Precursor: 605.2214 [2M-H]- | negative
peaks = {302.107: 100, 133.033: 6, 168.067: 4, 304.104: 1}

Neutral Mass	303.1140
Formula	C13H21NO5S
Fragments	302.107 C13H20NO5S-, 168.067 C8H10NO3-, 133.033 C5H9O2S-
Smiles	O=C(O)C1CCN(C(=O)CCS(=O)(=O)C2CCCC2)C1
Instrument	Bruker timsTOF Pro 2
Collision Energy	20 eV
Ccs	247.4
